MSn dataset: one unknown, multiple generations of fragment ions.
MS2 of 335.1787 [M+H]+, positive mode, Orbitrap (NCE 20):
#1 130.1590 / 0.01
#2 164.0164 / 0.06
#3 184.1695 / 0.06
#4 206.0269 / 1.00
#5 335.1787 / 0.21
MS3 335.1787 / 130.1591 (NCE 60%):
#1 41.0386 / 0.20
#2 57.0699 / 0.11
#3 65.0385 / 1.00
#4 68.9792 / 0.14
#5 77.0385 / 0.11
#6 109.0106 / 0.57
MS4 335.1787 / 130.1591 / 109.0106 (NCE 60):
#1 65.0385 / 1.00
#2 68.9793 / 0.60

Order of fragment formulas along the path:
C18H27N2O2S+, minus C10H7NO2S gives C8H20N+
Provide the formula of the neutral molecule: C18H26N2O2S. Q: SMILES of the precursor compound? C(=O)(CCn1c(=O)sc2ccccc21)N(CCCC)CCCC.
